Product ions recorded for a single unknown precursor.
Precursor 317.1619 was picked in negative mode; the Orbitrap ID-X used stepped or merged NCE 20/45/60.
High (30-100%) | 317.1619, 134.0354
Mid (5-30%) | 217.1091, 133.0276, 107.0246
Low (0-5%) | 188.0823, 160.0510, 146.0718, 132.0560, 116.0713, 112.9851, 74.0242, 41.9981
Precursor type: [M-H]-. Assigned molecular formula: C16H22N4O3. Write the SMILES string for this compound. CCCOCC(=O)N1CCC(n2c(=O)[nH]c3cccnc32)CC1.
